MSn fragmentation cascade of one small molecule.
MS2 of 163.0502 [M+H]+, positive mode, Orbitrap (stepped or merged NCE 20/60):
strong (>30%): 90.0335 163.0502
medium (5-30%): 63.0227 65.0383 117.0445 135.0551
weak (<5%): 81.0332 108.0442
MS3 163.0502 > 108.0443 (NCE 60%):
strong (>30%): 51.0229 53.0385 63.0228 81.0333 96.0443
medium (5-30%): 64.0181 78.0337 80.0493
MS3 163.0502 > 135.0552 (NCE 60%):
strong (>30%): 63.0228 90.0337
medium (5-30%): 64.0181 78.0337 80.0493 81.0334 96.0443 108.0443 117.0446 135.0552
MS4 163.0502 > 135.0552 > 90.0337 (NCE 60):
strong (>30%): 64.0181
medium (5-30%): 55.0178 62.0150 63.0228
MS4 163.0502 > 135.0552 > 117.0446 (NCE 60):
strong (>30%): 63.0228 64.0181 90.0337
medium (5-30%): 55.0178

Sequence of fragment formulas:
C8H7N2O2+ -(C2HNO)-> C6H6NO+
C8H7N2O2+ -(CO)-> C7H7N2O+ -(CH3NO)-> C6H4N+
C8H7N2O2+ -(CO)-> C7H7N2O+ -(H2O)-> C7H5N2+
Q: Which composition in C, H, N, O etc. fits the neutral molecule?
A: C8H6N2O2
Q: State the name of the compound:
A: Imidazo[1,2-a]pyridine-2-carboxylic acid
Q: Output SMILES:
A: O=C(O)c1cn2ccccc2n1
